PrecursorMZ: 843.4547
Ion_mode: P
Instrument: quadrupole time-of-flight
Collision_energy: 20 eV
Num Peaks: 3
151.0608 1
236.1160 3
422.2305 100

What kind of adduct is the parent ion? [2M+H]+
Mass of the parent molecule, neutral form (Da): 421.2226
Identify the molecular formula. C22H27N7O2
What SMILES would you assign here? Cc1nn(Cc2ccccc2)c(C)c1C1COCCN1C(=O)c1nc2n(n1)CCCN2
